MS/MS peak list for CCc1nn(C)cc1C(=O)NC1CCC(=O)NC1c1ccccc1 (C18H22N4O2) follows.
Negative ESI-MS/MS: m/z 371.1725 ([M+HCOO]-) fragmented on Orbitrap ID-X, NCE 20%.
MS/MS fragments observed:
strong (>30%): 44.9977 325.1672 [C18H21N4O2-]
medium (5-30%): 172.0761 [C11H10NO-]
weak (<5%): 152.0823 [C7H10N3O-] 161.0833 [C8H9N4-]
